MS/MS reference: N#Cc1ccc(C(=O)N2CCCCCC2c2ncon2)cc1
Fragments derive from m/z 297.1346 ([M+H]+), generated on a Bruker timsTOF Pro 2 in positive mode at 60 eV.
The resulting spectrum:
strong (>30%): 102.035 [C7H4N+]
medium (5-30%): 75.024 [C6H3+] 130.029 [C8H4NO+] 130.041
weak (<5%): 74.016 [C6H2+]
Ion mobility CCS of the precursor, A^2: 169.5
